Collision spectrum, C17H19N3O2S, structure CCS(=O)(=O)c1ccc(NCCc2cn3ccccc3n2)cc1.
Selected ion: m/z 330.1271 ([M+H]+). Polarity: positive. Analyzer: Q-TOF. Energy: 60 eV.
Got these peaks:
78.0345  33, 104.0498  5 C7H6N+, 105.0534  42, 106.0640  5 C7H8N+, 116.0500  5 C8H6N+, 117.0575  5 C8H7N+, 118.0552  14, 131.0610  14 C8H7N2+, 132.0688  36 C8H8N2+, 133.0764  100 C8H9N2+, 144.0684  2 C9H8N2+, 145.0768  35 C9H9N2+, 170.0276  7 C7H8NO2S+, 198.0592  2 C9H12NO2S+
Collision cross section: 168.4
